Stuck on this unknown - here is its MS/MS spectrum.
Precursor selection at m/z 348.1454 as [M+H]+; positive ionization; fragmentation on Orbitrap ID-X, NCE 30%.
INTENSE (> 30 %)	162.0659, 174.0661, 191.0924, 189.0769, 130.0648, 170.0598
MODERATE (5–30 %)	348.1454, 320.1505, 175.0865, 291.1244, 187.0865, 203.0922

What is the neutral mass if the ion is [M+H]+? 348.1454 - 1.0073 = 347.1381 Da.
Accurate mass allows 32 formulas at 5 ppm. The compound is C19H17N5O2 (-0.3 ppm, 14 rings plus double bonds).
MS2 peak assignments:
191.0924 C9H11N4O+, loss of C10H7NO
189.0769 C9H9N4O+, loss of C10H9NO
174.0661 C9H8N3O+, loss of C10H10N2O
162.0659 C8H8N3O+, loss of C11H10N2O
130.0648 C9H8N+, loss of C10H10N4O2; indolylmethyl (quinolinium)
Fragment-to-structure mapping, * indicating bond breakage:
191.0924 *N1CCc2nc3cc[nH]n3c(=O)c2C1
189.0769 *N1CCc2nc3cc[nH]n3c(=O)c2C1
174.0661 *CCc1nc2cc[nH]n2c(=O)c1C*
130.0648 *Cc1c[nH]c2ccccc12
Name: 7-[2-(1H-indol-3-yl)acetyl]-5,6,7,8-tetrahydropyrazolo[1,5-a]pyrido[4,3-d]pyrimidin-9(1H)-one; Formula: C19H17N5O2; SMILES: O=C(Cc1c[nH]c2ccccc12)N1CCc2nc3cc[nH]n3c(=O)c2C1
